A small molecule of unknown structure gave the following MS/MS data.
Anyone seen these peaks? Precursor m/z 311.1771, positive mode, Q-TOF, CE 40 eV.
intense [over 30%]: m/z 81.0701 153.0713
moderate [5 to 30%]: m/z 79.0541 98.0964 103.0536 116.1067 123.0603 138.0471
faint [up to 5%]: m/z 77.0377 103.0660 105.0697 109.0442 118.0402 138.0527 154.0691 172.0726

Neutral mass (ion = [M+H]+): 311.1771 - 1.0073 = 310.1698 Da.
Within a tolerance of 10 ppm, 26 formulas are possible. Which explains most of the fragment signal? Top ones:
C16H23FN2O3 +1.8 ppm, 97%
C19H22N2O2 +5.5 ppm, 93%
C24H22 -7.5 ppm, 78%
With C16H23FN2O3, the peak at m/z 123.0603 becomes C8H8F+; with C19H22N2O2 it stays unassigned.
We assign C16H23FN2O3, which fits the MS/MS peaks best (+1.8 ppm; RDBE = 6).
Which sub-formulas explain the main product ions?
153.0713 C9H10FO+, loss of C7H14N2O2
138.0471 C8H7FO+, loss of C8H17N2O2
116.1067 C6H14NO+, loss of C10H10FNO2
103.0536 C8H7+, loss of C8H17FN2O3
98.0964 C6H12N+, loss of C10H12FNO3
81.0701 C6H9+, loss of C10H15FN2O3
79.0541 C6H7+, loss of C10H17FN2O3
Substructure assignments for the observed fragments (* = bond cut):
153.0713 *C(C)c1ccc(F)c(OC)c1
116.1067 *NCC1CCC(O)C1
98.0964 *NCC1CCC(*)C1
81.0701 *CC1CCC(*)C1
Result: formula C16H23FN2O3, SMILES COc1cc(C(C)NC(=O)NCC2CCC(O)C2)ccc1F
